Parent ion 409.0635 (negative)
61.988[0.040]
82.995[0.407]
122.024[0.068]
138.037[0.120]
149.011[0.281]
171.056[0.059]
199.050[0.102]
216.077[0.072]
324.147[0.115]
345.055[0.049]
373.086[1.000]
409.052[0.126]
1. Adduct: [M+Cl]-
2. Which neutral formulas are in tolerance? C18H18N2O5S (+1.2 ppm), C12H24Cl2N4O3S (-1.4 ppm), C16H20FO7P (+2.8 ppm), C15H16F2N2O7 (+4.1 ppm), C15H17ClF2N4O3 (-4.3 ppm); 70 CHNOPSFCl formulas within 5 ppm
3. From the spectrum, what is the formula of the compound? C18H18N2O5S
4. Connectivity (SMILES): O=C(Nc1ccc2c(c1)OCCO2)C1COCC(=O)N1Cc1cccs1
5. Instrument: Orbitrap ID-X
6. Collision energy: merged NCE 15/20/60
